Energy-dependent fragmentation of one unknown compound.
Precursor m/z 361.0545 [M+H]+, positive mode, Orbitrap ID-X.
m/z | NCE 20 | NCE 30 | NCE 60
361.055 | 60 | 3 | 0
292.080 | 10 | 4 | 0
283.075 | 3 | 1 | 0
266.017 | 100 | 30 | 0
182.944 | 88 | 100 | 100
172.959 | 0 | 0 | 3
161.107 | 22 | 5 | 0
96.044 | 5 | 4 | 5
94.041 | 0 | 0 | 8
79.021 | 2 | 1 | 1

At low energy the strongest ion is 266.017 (C12H13BrNO+), but at high energy 182.944 (C7H4BrO+) outgrows it.
fragments: 266.017 C12H13BrNO+; 182.944 C7H4BrO+; 161.107 C10H13N2+
formula: C17H17BrN2O2
smiles: O=C(c1ccccc1Br)N1CCC(COc2ccccn2)C1
